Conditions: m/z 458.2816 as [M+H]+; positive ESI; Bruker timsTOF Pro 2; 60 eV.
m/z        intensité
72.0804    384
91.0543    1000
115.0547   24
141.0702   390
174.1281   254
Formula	C29H35N3O2
Precursor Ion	C29H36N3O2+
Fragments	174.1281 C12H16N+; 141.0702 C11H9+; 91.0543 C7H7+; 72.0804 C4H10N+
Groups	amide, tertiary amine, benzene ring, piperidine
Smiles	CC(C)C(NC(=O)Cc1cccc2ccccc12)C(=O)NC1CCN(Cc2ccccc2)CC1
Name	N-(1-benzylpiperidin-4-yl)-3-methyl-2-[2-(naphthalen-1-yl)acetamido]butanamide
